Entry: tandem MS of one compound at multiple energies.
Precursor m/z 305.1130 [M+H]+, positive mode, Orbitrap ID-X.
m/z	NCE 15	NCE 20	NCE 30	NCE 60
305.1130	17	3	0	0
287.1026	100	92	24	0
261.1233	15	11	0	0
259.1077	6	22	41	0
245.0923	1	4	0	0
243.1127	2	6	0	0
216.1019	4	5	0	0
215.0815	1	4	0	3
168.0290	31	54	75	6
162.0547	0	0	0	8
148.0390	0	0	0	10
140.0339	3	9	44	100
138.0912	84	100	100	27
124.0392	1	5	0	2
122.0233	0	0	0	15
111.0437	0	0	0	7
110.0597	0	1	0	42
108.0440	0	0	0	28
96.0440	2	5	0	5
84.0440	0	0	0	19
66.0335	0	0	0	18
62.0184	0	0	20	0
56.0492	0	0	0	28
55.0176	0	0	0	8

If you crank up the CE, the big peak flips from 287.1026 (C15H15N2O4+) to 140.0339 (C6H6NO3+).
FRAGMENTS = 287.1026 C15H15N2O4+; 261.1233 C14H17N2O3+; 259.1077 C14H15N2O3+; 168.0290 C7H6NO4+; 148.0390 C8H6NO2+; 140.0339 C6H6NO3+; 138.0912 C8H12NO+; 122.0233 C6H4NO2+
FORMULA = C15H16N2O5
SMILES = O=C(CCc1ocnc1C(=O)O)Nc1ccc(OCC)cc1
